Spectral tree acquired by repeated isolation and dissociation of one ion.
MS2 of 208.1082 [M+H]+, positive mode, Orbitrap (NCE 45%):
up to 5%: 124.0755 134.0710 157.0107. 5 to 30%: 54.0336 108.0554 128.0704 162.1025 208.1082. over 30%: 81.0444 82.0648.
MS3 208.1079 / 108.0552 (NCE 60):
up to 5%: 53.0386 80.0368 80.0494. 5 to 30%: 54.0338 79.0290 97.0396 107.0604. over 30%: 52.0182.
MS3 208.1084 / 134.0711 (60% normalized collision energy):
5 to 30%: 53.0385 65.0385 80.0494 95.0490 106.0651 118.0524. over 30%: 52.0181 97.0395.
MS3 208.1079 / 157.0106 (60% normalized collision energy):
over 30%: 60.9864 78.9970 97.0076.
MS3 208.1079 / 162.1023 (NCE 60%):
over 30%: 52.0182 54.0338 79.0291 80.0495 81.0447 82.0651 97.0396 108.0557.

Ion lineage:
C10H14N3O2+, minus C5H8O2 gives C5H6N3+
C10H14N3O2+, minus C3H6O2 gives C7H8N3+
C10H14N3O2+, minus CH2O2 gives C9H12N3+
formula	C10H13N3O2
smiles	n1ccnc(N2CCC(C(=O)O)CC2)c1
